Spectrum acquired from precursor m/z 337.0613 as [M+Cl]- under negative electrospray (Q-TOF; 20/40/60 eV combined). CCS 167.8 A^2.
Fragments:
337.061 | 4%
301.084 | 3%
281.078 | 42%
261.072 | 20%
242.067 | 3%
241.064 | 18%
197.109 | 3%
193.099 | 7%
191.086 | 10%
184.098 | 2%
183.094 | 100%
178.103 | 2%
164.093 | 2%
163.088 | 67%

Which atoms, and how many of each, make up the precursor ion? C10H17ClF3N2O3S-. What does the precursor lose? ClH (hydrogen chloride) to 301.084. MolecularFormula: C10H17F3N2O3S. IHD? 2. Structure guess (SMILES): CS(=O)(=O)NCC1CCCN(C(=O)CC(F)(F)F)C1.
